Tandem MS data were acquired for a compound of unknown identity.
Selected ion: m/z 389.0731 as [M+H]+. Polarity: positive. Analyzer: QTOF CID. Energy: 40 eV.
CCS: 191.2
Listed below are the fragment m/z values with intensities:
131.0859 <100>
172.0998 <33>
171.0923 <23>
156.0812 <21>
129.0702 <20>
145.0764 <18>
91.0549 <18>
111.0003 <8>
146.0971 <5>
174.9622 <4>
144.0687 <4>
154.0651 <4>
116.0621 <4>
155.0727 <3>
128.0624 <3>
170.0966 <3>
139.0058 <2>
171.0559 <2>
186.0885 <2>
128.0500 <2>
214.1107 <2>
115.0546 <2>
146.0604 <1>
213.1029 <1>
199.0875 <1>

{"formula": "C19H17ClN2O3S", "smiles": "O=S(=O)(Cc1nc(C2CCCc3ccccc32)no1)c1ccc(Cl)cc1"}
